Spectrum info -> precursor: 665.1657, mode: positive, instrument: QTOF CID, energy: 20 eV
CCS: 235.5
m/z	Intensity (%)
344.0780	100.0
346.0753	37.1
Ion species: [2M+Na]+. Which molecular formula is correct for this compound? C15H16ClN3O3. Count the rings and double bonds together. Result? 9.
